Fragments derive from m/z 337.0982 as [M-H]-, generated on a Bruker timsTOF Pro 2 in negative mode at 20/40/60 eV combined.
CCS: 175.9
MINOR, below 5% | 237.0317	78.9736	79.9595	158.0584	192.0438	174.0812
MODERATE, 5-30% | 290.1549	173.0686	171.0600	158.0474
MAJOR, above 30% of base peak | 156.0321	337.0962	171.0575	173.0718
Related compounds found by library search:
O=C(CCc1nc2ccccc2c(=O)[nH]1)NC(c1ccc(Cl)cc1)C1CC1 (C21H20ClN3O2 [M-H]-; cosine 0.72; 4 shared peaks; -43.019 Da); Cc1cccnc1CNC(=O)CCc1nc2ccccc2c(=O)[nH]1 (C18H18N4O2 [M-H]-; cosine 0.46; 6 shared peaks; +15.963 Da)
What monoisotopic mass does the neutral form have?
338.1049
Molecular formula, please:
C14H18N4O4S
Fragmentation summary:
173.0718 C10H9N2O-; 171.0575 C10H7N2O-
Structure, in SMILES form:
COc1ccccc1-n1cc(S(=O)(=O)N(C)C(C)C(N)=O)cn1
